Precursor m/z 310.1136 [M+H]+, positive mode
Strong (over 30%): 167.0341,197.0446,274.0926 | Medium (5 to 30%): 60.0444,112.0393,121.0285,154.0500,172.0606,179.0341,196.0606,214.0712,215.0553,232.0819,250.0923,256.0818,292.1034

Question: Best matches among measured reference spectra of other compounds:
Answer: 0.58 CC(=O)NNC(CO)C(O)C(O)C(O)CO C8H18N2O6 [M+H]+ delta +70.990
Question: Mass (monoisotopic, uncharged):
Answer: 309.1060
Question: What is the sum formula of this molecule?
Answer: C11H19NO9
Question: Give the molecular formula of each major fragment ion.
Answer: 292.1034 C11H18NO8+, 274.0926 C11H16NO7+, 256.0818 C11H14NO6+, 232.0819 C9H14NO6+, 215.0553 C9H11O6+, 197.0446 C9H9O5+, 167.0341 C8H7O4+, 60.0444 C2H6NO+
Question: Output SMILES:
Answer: CC(=O)NC1C(O)CC(O)(C(=O)O)OC1C(O)C(O)CO
Question: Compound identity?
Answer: N-acetylneuraminic acid
Question: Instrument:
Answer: Orbitrap ID-X
Question: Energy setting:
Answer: NCE 20
